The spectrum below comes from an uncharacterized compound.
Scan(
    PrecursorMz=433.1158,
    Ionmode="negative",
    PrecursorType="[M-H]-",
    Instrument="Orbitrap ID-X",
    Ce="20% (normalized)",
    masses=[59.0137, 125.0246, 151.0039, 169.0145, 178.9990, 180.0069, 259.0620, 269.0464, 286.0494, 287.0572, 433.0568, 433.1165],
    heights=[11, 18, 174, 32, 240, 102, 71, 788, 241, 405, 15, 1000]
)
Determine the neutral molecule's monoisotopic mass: 434.1213
Elemental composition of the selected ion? C21H21O10-
Can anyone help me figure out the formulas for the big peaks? 287.0572 C15H11O6-, 286.0494 C15H10O6-, 269.0464 C15H9O5-
Which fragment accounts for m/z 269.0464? C15H9O5-
Suggest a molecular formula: C21H22O10
Degree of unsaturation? 11
So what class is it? Phenylpropanoids and polyketides > Flavonoids > Flavonoid glycosides
Pathway/superclass/class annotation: Shikimates and Phenylpropanoids > Flavonoids
Title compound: Isoengeletin
2D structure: CC1OC(OC2C(=O)c3c(O)cc(O)cc3OC2c2ccc(O)cc2)C(O)C(O)C1O
